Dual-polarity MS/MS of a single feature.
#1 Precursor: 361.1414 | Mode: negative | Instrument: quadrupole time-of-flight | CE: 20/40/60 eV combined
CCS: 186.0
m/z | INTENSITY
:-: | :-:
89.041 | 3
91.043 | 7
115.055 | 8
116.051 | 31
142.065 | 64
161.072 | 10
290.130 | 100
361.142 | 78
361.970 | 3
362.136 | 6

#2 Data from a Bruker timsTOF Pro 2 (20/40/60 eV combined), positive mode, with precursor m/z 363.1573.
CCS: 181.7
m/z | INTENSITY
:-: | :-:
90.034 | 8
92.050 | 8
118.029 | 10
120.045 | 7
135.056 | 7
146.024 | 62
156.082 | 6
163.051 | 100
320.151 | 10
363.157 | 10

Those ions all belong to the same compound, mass 362.1487 from 361.1414 as [M-H]-; 362.1500 from 363.1573 as [M+H]+.
formula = C19H18N6O2
fragments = from the [M-H]- precursor, 161.072 C9H9N2O-; 142.065 C10H8N-; 116.051 C8H6N-; 91.043 C6H5N-
smiles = c1ccccc1-c1cn(C2CN(C(=O)c3cccc(NC(N)=O)c3)C2)nn1
